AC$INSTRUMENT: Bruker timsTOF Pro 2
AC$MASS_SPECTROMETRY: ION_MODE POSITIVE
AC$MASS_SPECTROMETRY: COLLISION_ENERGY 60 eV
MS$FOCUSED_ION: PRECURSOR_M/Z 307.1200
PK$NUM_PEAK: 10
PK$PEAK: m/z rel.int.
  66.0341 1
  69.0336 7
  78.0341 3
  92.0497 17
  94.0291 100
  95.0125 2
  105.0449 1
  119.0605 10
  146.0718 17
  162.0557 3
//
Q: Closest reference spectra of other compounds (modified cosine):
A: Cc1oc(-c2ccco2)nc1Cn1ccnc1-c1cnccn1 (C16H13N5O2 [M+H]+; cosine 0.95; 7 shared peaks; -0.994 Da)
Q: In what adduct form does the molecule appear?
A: [M+H]+
Q: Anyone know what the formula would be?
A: C17H14N4O2
Q: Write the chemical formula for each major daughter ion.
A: 146.0718 C8H8N3+, 94.0291 C5H4NO+, 92.0497 C6H6N+
Q: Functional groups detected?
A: pyridine, furan, imidazole
Q: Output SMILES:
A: c1cccc(-c2nccn2Cc2nc(-c3ccco3)oc2C)n1
